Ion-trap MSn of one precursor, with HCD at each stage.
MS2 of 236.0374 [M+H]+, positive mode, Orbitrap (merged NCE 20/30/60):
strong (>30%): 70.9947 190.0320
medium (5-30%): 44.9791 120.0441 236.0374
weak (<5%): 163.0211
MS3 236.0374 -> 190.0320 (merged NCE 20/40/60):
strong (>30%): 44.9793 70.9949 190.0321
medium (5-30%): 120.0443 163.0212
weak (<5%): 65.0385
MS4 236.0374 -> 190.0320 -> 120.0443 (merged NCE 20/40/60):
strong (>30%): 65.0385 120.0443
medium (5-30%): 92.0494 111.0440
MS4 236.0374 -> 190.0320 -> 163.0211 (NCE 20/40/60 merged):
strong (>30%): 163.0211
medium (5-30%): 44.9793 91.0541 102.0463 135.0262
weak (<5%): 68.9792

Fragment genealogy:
C11H10NO3S+ -(CH2O2)-> C10H8NOS+ -(CHN)-> C9H7OS+
- Empirical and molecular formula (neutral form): C11H9NO3S
- 2D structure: c1cc(-c2nc(CC(=O)O)cs2)ccc1O
